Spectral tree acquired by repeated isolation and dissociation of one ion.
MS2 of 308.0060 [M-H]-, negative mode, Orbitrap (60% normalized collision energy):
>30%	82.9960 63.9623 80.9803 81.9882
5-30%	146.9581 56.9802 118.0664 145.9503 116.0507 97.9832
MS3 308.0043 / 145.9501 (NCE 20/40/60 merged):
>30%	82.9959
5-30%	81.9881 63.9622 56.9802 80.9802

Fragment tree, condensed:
C13H10NO4S2-, minus C9H8NO2 gives C4H2O2S2-
What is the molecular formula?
C13H11NO4S2
Structure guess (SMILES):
O=C(O)c1cc(S(=O)(=O)N2CCc3ccccc32)cs1
